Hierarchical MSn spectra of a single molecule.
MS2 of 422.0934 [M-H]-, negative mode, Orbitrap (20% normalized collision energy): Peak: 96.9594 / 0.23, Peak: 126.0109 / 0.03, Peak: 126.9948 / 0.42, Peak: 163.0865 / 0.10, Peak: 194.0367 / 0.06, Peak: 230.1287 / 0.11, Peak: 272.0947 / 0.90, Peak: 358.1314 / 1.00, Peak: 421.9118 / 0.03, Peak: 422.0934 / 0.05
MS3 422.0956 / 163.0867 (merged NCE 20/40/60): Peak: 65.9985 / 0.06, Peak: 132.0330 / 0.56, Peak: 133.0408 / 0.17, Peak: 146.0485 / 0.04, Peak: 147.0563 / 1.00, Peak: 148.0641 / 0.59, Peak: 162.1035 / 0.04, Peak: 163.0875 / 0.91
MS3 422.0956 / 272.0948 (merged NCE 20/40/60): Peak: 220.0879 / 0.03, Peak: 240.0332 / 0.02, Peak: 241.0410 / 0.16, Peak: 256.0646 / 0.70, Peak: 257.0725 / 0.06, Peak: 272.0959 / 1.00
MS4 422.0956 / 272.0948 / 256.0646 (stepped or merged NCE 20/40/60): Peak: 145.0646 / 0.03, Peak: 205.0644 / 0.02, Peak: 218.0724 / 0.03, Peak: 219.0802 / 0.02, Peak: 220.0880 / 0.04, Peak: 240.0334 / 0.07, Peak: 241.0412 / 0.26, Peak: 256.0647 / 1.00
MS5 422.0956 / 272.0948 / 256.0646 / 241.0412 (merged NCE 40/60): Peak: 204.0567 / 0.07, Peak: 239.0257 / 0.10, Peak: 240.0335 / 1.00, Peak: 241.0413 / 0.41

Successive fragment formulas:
C19H21ClN3O4S-, minus C10H10ClNO3S gives C9H11N2O-
- What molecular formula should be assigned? C19H22ClN3O4S
- Enter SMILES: Cc1cc2c(cc1NC(=O)C(C)(C)Oc1ccc(Cl)cc1)N(C)S(=O)(=O)N2C
